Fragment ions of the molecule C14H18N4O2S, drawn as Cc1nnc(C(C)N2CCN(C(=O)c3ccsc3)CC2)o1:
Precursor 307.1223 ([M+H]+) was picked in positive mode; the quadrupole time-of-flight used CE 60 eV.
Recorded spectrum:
Big peaks (over 30%): [110.990 [C5H3OS+]]
Mid-size peaks (5 to 30%): [82.995 [C4H3S+] 180.048 [C9H10NOS+]]
